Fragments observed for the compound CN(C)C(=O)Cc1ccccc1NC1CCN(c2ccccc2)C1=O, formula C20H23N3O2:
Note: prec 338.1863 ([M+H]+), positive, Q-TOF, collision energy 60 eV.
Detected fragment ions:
77.039;231 (C6H5+),79.054;123 (C6H7+),89.039;20 (C7H5+),91.055;44 (C7H7+),104.050;36 (C7H6N+),106.066;1000 (C7H8N+),115.055;34 (C9H7+),117.058;119 (C8H7N+),130.065;27 (C9H8N+),132.081;226 (C9H10N+),144.081;25 (C10H10N+),160.076;23 (C10H10NO+)
CCS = 183.0
